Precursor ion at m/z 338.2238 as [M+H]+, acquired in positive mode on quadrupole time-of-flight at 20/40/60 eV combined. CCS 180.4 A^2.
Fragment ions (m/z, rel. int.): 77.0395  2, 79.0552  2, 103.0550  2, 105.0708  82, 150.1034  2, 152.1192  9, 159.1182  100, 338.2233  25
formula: C21H27N3O
groups: amide, benzene ring, piperidine, pyrazole
smiles: Cc1cccc(C2(C(=O)N3CCC(c4ccn[nH]4)CC3)CCCC2)c1
